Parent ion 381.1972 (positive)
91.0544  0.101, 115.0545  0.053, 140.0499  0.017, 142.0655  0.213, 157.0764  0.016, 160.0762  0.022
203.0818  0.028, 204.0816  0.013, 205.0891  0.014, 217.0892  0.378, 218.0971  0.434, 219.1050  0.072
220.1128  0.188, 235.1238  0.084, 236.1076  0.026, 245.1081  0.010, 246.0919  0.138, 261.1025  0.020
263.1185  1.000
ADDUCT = [M+H]+
FORMULA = C26H24N2O
FRAGMENTS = 263.1185 C17H15N2O+; 246.0919 C17H12NO+; 235.1238 C16H15N2+; 220.1128 C16H14N+; 218.0971 C16H12N+; 217.0892 C16H11N+; 142.0655 C10H8N+; 91.0544 C7H7+
DIAGNOSTIC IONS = 91.0544 = benzyl/tropylium
SMILES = CCC(NC(=O)c1c(C)c(-c2ccccc2)nc2ccccc12)c1ccccc1
INSTRUMENT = Orbitrap ID-X
COLLISION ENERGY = NCE 60
